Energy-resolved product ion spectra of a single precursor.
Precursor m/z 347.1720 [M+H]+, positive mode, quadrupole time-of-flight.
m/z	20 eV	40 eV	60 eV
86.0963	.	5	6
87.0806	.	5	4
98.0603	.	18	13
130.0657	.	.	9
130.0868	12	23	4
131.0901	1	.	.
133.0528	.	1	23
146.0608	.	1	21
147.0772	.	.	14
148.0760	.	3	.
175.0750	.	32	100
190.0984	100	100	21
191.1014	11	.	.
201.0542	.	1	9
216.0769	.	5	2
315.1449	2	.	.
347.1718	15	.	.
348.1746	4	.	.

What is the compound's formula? C17H22N4O4. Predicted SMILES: COC(=O)NC(C(=O)Nc1cc(-c2ccccc2OC)n[nH]1)C(C)C. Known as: methyl N-(1-{[3-(2-methoxyphenyl)-1H-pyrazol-5-yl]carbamoyl}-2-methylpropyl)carbamate.
